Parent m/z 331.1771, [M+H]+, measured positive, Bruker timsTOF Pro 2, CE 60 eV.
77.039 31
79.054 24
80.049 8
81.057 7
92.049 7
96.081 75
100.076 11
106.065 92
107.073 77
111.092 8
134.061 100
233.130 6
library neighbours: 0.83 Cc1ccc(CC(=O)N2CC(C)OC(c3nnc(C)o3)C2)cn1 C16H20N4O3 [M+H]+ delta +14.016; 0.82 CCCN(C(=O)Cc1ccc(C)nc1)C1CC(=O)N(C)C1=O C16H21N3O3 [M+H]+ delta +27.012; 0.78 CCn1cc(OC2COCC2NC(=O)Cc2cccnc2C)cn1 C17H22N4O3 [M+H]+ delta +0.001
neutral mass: 330.1692
candidate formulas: C17H22N4O3 (+1.9 ppm), C12H28FN2O5P (-6.6 ppm), C13H28ClFN2O4 (-7.1 ppm); 38 CHNOPSFCl formulas within 10 ppm
formula: C17H22N4O3
fragments: 134.061 C8H8NO+; 107.073 C7H9N+; 106.065 C7H8N+; 100.076 C5H10NO+; 96.081 C6H10N+; 80.049 C5H6N+; 79.054 C6H7+; 77.039 C6H5+
smiles: Cc1ccc(CC(=O)N2CCCC(O)(Cc3nc(C)no3)C2)cn1
